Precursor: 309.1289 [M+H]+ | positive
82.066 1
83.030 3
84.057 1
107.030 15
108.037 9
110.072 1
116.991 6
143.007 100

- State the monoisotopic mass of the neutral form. 308.1204
- Identify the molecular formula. C15H18ClFN4
- What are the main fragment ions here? 143.007 C7H5ClF+, 108.037 C7H5F+, 107.030 C7H4F+
- Substructures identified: tertiary amine; benzene ring; piperidine; aryl fluoride; aryl chloride
- What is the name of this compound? 1-[(4-chloro-2-fluorophenyl)methyl]-4-(4-methyl-4H-1,2,4-triazol-3-yl)piperidine
- What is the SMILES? Cn1cnnc1C1CCN(Cc2ccc(Cl)cc2F)CC1
- Which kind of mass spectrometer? Bruker timsTOF Pro 2
- Energy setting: 60 eV
- CCS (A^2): 169.1
